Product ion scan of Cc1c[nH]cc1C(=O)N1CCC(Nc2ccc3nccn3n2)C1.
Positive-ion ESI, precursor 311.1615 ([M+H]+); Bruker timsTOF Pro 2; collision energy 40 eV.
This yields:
78.0346 3
80.0497 3
83.0604 3
96.0450 29
108.0452 100
120.0570 14
132.0563 3
135.0672 66
159.0671 5
161.0833 4
175.0995 9
176.0949 17
177.1038 14
187.0991 14
202.0729 5
204.1248 82
230.1047 7
283.1315 2
CCS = 177.8
